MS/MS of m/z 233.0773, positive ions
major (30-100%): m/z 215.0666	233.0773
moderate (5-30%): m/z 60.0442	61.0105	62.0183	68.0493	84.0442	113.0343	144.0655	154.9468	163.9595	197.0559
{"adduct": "[M+H]+", "formula": "C8H12N2O6", "rdbe": "4", "smiles": "O=C1NC2C(O)C(O)C(O)C(CO)N2C1=O", "name": "kifunensine", "main_family": "Streptomycetaceae", "instrument": "Orbitrap ID-X", "collision_energy": "merged NCE 20/30/60"}
